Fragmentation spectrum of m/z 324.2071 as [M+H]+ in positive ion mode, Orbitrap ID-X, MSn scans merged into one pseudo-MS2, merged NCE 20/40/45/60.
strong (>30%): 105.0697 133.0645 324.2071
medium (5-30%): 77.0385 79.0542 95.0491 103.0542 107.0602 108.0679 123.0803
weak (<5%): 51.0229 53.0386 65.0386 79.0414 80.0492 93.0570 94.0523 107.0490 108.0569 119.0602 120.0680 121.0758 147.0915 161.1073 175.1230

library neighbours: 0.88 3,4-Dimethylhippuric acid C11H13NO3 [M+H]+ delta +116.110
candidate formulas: C20H25N3O (+0.2 ppm), C10H23F2N9O (+1.4 ppm), C12H29N5O3S (+2.2 ppm), C15H25F4N3 (+4.2 ppm); 8 CHNOPSFCl formulas within 5 ppm
formula: C20H25N3O
smiles: Cc1ccc(C)c(C(=O)NCC2CCN(c3ccncc3)CC2)c1
